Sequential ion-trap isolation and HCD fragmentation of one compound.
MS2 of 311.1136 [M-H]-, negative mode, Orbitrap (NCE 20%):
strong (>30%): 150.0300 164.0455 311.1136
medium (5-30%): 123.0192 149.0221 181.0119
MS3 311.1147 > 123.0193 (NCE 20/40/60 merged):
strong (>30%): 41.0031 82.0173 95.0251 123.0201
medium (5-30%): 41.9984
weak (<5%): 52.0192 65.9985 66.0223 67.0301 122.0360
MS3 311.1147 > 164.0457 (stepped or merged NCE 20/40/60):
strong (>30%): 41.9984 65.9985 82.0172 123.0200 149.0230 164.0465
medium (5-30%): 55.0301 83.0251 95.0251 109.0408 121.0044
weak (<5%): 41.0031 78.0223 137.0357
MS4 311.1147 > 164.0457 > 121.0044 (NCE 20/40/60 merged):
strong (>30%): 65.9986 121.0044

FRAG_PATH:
C16H15N4O3- -(C9H9NO)-> C7H6N3O2- -(C2H5N)-> C5HN2O2-
Q: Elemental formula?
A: C16H16N4O3
Q: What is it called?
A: N-(4-ETHYLPHENYL)-2-{3-METHYL-4-OXO-4H,5H-[1,2]OXAZOLO[5,4-D]PYRIMIDIN-5-YL}ACETAMIDE
Q: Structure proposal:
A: CCc1ccc(NC(=O)Cn2cnc3onc(C)c3c2=O)cc1
